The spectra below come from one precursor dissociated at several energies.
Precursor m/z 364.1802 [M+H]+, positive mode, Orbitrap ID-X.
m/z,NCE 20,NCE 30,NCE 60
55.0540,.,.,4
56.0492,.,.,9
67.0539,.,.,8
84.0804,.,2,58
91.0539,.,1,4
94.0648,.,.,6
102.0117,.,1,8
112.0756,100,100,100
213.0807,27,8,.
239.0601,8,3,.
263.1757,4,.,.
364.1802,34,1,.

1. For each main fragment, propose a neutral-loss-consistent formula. 213.0807 C8H13N4OS+, 112.0756 C6H10NO+, 84.0804 C5H10N+
2. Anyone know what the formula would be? C17H25N5O2S
3. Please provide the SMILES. O=C(Nc1nncs1)C1CCN(C(=O)NCC2CC3CCC2C3)CC1
